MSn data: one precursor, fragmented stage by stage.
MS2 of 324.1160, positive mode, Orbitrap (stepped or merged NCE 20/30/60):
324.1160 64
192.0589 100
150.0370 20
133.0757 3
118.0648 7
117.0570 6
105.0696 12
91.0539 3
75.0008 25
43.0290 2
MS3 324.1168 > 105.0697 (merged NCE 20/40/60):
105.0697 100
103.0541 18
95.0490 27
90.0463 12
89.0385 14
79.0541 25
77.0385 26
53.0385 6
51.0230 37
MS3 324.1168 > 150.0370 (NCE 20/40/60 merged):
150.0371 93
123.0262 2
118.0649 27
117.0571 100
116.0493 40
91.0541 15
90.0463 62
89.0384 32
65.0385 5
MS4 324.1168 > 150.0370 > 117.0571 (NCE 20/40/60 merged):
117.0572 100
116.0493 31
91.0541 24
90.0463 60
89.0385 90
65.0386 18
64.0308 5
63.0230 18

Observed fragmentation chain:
C18H18N3OS+ -(C10H9N3OS)-> C8H9+
adduct: [M+H]+
formula: C18H17N3OS
smiles: Cc1ccccc1-c1nnc(NC(=O)CCc2ccccc2)s1
